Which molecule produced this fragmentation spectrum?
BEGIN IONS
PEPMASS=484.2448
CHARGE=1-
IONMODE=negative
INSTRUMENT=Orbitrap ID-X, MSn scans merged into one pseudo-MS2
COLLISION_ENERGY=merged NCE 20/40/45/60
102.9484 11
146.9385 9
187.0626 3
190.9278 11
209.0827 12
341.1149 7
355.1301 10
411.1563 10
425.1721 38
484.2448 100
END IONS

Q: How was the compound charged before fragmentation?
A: [M-H]-
Q: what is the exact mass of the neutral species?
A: 485.2539
Q: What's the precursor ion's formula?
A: C27H30N7O2-
Q: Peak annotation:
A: 425.1721 C24H21N6O2-, 411.1563 C23H19N6O2-, 355.1301 C20H15N6O-, 209.0827 C12H9N4-
Q: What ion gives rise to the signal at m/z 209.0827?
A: C12H9N4-
Q: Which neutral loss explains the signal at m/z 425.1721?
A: C3H9N
Q: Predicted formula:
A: C27H31N7O2
Q: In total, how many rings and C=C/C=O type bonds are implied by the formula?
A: 16
Q: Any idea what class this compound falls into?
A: Benzene and substituted derivatives / Anilides
Q: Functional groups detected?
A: amide, methoxy, tertiary amine, aniline nitrogen, benzene ring, indole, pyrimidine
Q: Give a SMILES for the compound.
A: C=CC(=O)Nc1cc(Nc2nccc(-c3c[nH]c4ccccc34)n2)c(OC)cc1N(C)CCN(C)C
